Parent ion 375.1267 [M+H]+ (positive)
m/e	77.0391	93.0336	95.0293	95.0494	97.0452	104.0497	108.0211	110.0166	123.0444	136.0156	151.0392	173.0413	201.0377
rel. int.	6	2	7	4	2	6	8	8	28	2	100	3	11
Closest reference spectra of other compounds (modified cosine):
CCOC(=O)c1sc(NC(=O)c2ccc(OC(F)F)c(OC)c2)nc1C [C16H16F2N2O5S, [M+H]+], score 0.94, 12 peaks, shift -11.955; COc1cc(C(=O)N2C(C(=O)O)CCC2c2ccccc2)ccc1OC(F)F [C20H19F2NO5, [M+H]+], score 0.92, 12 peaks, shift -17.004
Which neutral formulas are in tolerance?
C13H22N6O3S2 (-0.2 ppm), C18H16F2N4O3 (+1.0 ppm), C17H23FO6S (-1.4 ppm), C15H23ClF4N2S (-3.3 ppm); 120 CHNOPSFCl formulas within 10 ppm
Formula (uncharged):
C18H16F2N4O3
Which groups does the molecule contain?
amide; methoxy; benzene ring
Identity:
4-(difluoromethoxy)-3-methoxy-N-[(3-phenyl-1H-1,2,4-triazol-5-yl)methyl]benzamide
SMILES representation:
COc1cc(C(=O)NCc2nc(-c3ccccc3)n[nH]2)ccc1OC(F)F
Which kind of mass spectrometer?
Bruker timsTOF Pro 2
CE:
60 eV
CCS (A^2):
192.2
